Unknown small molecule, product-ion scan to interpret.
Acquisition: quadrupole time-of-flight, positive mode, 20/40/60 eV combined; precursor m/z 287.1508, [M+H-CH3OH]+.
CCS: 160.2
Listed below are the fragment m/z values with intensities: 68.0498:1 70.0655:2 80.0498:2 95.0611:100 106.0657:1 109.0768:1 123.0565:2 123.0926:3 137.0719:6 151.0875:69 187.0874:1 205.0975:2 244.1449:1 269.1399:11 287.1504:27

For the [M+H-CH3OH]+ case the neutral comes to 287.1508 + 31.0189 = 318.1697 Da.
Entry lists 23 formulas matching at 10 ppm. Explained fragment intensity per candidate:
C16H22N4O3 +1.7 ppm, 100%
C13H23FN4O4 -1.9 ppm, 98%
C14H27N2O4P -3.5 ppm, 98%
C10H23N8O2P +5.0 ppm, 100%
C9H19FN10O2 +6.6 ppm, 100%
Equal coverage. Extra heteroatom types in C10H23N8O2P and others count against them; C16H22N4O3 stands (+1.7 ppm, RDBE 8).
Annotated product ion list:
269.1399 C15H17N4O+, loss of water (H2O)
151.0875 C8H11N2O+, loss of C7H8N2O
137.0719 C7H9N2O+, loss of C8H10N2O
95.0611 C5H7N2+, loss of C10H12N2O2
Which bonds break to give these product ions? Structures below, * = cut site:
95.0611 *Cc1cnn(C)c1
Conclusion: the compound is COCc1ccc(C2CCCN2C(=O)NCc2cnn(C)c2)o1, formula C16H22N4O3.
